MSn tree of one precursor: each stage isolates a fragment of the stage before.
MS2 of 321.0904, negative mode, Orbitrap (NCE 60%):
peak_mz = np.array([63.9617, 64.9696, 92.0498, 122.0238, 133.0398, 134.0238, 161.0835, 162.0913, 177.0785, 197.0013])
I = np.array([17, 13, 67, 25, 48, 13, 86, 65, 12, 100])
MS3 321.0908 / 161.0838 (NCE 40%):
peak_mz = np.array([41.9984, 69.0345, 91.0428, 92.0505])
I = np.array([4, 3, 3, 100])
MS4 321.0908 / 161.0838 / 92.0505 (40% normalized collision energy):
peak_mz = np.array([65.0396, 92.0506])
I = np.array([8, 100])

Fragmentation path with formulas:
C15H17N2O4S-, minus C5H6NO3S gives C10H11NO-, minus C4H5O gives C6H6N-
Which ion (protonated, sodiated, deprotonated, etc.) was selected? [M-H]-
Formula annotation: C15H18N2O4S
Identify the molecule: N-(4-{[(2-furylmethyl)amino]sulfonyl}phenyl)butanamide
Enter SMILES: CCCC(=O)Nc1ccc(S(=O)(=O)NCc2ccco2)cc1
